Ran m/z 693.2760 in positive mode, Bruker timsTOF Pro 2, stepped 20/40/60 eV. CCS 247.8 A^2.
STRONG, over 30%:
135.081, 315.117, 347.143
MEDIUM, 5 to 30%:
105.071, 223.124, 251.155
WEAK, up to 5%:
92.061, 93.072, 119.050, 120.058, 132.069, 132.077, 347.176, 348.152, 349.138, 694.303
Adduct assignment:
[2M+H]+
What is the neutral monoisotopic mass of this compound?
346.1351
Molecular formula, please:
C18H22N2O3S
Detected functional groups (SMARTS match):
methoxy; aniline nitrogen; sulfonamide; benzene ring
What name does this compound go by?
2-[3-({[4-(methoxymethyl)phenyl]methyl}amino)phenyl]-1lambda6,2-thiazolidine-1,1-dione
Propose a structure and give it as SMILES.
COCc1ccc(CNc2cccc(N3CCCS3(=O)=O)c2)cc1
